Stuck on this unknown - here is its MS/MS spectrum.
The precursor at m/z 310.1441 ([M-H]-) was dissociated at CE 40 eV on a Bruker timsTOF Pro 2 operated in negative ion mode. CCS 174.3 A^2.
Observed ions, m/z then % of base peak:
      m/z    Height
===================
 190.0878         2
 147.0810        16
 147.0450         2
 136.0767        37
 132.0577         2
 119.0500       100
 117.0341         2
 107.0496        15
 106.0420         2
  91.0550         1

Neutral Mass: 311.1521
Fragments: 147.0810 C10H11O-; 136.0767 C8H10NO-; 119.0500 C8H7O-
Formula: C19H21NO3
Groups: amide; phenol; benzene ring
Name: N-[2-(2-hydroxyphenyl)ethyl]-4-methyl-3,4-dihydro-2H-1-benzopyran-4-carboxamide
Smiles: CC1(C(=O)NCCc2ccccc2O)CCOc2ccccc21
